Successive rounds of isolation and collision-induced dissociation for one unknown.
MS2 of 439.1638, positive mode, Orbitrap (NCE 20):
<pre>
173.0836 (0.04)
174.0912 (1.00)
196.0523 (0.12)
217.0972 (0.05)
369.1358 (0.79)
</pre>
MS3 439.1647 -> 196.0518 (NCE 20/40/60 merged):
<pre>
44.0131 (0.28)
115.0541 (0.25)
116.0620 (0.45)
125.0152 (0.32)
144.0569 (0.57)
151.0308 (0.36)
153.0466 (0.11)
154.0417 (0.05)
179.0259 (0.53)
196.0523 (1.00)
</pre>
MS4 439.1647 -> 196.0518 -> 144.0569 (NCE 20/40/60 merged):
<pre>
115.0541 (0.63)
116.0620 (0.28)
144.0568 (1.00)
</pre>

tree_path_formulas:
C22H24ClN6O2+ -(C12H13N5O)-> C10H11ClNO+
1. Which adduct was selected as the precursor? [M+H]+
2. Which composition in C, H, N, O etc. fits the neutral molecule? C22H23ClN6O2
3. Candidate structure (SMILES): COc1ccc2[nH]cc(CCNC(=O)CC(Cn3cnnn3)c3ccc(Cl)cc3)c2c1
